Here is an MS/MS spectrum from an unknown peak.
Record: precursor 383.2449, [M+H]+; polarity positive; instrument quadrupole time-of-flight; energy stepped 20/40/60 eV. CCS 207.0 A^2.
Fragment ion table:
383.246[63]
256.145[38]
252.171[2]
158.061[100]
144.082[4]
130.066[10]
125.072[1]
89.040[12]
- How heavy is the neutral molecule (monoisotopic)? 382.2369
- Looking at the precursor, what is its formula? C22H31N4O2+
- Propose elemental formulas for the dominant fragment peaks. 256.145 C15H18N3O+, 158.061 C10H8NO+, 130.066 C9H8N+
- Annotate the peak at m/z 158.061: C10H8NO+
- Neutral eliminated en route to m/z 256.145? C7H13NO
- What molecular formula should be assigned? C22H30N4O2
- Total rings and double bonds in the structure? 10
- What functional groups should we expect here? amide; tertiary amine; benzene ring; indole; piperidine; piperazine
- Structural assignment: CC1CCCCN1C(=O)CN1CCN(C(=O)c2cc3ccccc3n2C)CC1
- So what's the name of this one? 2-[4-(1-methyl-1H-indole-2-carbonyl)piperazin-1-yl]-1-(2-methylpiperidin-1-yl)ethan-1-one
